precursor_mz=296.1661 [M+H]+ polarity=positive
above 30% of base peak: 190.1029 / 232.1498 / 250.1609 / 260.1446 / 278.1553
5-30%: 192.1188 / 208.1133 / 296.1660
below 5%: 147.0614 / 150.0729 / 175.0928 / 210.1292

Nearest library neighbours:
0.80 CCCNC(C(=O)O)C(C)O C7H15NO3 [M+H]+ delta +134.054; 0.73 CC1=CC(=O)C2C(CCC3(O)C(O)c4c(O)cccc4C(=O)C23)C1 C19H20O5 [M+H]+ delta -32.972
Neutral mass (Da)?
295.1584
Which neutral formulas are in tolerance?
C9H22FN7OS (-0.8 ppm), C16H22FNO3 (+1.5 ppm), C13H23F2NO4 (-2.3 ppm), C13H26FNO3S (-9.9 ppm); 18 CHNOPSFCl formulas within 10 ppm
Best-fit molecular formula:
C16H22FNO3
Please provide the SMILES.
CC(C)(O)C(=O)N1CCC(O)(Cc2cccc(F)c2)CC1
Instrument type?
Bruker timsTOF Pro 2
Collision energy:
20 eV
CCS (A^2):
170.8
